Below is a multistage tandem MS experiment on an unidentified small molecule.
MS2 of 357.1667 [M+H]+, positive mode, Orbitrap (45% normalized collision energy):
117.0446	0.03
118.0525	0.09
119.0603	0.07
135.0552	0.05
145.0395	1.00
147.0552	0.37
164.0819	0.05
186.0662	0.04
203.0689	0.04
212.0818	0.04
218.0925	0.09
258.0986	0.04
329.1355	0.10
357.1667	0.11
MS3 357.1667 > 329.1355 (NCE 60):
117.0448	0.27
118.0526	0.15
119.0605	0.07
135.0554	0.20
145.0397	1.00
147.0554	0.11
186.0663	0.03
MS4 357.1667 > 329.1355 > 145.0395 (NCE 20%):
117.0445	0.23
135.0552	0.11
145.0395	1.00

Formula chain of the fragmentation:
C17H21N6O3+ -(C2H4)-> C15H17N6O3+ -(C7H12N4O2)-> C8H5N2O+
FORMULA: C17H20N6O3
SMILES: CCn1c(C2CC(OC)CN2C(=O)c2ccc3nccn3c2)n[nH]c1=O
